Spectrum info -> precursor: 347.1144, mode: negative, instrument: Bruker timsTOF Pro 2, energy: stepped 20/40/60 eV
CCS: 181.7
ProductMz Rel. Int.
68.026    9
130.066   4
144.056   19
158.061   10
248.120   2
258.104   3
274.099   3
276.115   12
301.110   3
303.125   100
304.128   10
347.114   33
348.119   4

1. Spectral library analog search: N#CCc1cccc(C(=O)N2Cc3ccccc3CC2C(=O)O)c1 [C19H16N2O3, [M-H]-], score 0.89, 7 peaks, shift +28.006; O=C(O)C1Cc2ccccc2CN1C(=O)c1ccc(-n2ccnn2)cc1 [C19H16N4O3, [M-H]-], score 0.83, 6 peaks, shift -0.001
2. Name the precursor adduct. [M-H]-
3. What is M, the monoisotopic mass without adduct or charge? 348.1222
4. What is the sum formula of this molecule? C19H16N4O3
5. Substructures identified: carboxylic acid; amide; benzene ring
6. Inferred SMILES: O=C(O)C1Cc2ccccc2CN1C(=O)c1cccc(-n2cncn2)c1
7. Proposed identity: 2-[3-(1H-1,2,4-triazol-1-yl)benzoyl]-1,2,3,4-tetrahydroisoquinoline-3-carboxylic acid
